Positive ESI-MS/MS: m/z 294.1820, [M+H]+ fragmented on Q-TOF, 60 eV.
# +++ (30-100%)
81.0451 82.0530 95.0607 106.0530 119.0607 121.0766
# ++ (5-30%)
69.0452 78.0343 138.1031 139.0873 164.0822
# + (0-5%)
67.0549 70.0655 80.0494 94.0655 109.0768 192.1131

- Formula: C15H23N3O3
- Enter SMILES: O=C(CCOCC1CCCO1)NC1CCc2nccn2C1
